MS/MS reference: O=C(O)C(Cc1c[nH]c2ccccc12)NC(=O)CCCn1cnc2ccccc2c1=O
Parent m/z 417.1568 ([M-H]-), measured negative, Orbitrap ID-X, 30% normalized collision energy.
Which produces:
74.0240 | 11
116.0497 | 7
135.0553 | 5
145.0396 | 83
159.0916 | 3
203.0810 | 100
226.0969 | 3
244.1073 | 14
288.0971 | 9
417.1545 | 4
